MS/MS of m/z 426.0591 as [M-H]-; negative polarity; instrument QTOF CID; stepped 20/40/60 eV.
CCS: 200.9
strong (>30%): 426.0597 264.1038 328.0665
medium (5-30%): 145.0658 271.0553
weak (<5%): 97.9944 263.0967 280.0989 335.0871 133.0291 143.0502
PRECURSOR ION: C20H16N3O4S2-
FORMULA: C20H17N3O4S2
RDBE: 14
SMILES: CCc1oc2ccccc2c1C(=O)Nc1ccc(S(=O)(=O)Nc2nccs2)cc1
